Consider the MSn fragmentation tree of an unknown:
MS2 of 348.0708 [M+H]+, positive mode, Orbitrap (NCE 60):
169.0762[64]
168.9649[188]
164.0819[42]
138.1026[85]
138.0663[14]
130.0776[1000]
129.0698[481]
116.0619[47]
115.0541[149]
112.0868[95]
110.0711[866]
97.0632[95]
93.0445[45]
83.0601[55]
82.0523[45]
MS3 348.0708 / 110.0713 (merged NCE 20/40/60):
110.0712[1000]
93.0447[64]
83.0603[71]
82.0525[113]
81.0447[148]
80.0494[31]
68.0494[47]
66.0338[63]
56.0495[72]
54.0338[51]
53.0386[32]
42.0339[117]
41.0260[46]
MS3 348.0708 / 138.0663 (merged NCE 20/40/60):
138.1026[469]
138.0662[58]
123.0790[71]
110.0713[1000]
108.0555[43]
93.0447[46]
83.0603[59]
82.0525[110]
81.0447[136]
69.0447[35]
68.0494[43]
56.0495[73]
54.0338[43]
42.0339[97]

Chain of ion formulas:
C16H19BrN3O+, minus C11H11BrO gives C5H8N3+
C16H19BrN3O+, minus C10H11Br gives C6H8N3O+
1. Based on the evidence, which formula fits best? C16H18BrN3O
2. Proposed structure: CN(C(=O)C1(Cc2ccccc2Br)CC1)c1ccn(C)n1
